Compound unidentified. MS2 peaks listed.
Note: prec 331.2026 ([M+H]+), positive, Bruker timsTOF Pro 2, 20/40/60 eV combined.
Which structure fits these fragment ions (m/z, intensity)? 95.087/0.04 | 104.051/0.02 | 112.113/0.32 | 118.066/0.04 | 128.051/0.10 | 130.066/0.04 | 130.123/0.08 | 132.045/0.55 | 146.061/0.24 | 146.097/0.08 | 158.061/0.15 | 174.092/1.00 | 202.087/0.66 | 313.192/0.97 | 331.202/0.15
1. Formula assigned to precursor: C19H27N2O3+
2. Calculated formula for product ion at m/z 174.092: C11H12NO+
3. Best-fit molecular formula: C19H26N2O3
4. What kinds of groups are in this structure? amide, lactam, alcohol, benzene ring, pyrrolidine
5. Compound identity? 3-{3-[2-(2-hydroxypropan-2-yl)pyrrolidin-1-yl]-3-oxopropyl}-1,2,3,4-tetrahydroquinolin-2-one
6. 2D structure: CC(C)(O)C1CCCN1C(=O)CCC1Cc2ccccc2NC1=O
